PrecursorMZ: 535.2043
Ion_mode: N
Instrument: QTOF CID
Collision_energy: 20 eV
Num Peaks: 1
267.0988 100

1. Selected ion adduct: [2M-H]-
2. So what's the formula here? C12H16N2O5
3. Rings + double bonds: 6
